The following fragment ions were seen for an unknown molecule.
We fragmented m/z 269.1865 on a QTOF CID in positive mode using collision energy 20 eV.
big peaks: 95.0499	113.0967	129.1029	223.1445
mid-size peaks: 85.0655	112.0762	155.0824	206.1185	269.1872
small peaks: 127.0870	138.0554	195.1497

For [M+H]+ the neutral molecule weighs 269.1865 - 1.0073 = 268.1792.
There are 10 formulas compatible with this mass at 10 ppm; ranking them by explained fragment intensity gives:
C14H24N2O3 +2.0 ppm, 93%
C8H25N6O2P +5.8 ppm, 75%
C7H21FN8O2 +7.7 ppm, 75%
With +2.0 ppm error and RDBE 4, C14H24N2O3 fits the fragments better than the alternatives.
Subformula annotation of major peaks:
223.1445 C12H19N2O2+, loss of ethanol (C2H6O)
206.1185 C12H16NO2+, loss of C2H9NO
155.0824 C7H11N2O2+, loss of C7H14O
138.0554 C7H8NO2+, loss of C7H17NO
129.1029 C6H13N2O+, loss of C8H12O2
113.0967 C7H13O+, loss of C7H12N2O2
112.0762 C6H10NO+, loss of C8H15NO2
95.0499 C6H7O+, loss of C8H18N2O2
85.0655 C5H9O+, loss of C9H16N2O2
Substructures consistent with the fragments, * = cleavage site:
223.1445 *C1(C(=O)N2CC(C)C(C(N)=O)C2)CCCC1
206.1185 *C(=O)C1CN(C(=O)C2(*)CCCC2)CC1C
155.0824 *C(=O)N1CC(C)C(C(N)=O)C1
138.0554 *C(=O)C1CN(C(*)=O)CC1C
Result: (3S,4S)-1-(1-ethoxycyclopentanecarbonyl)-4-methylpyrrolidine-3-carboxamide | C14H24N2O3 | CCOC1(C(=O)N2CC(C)C(C(N)=O)C2)CCCC1
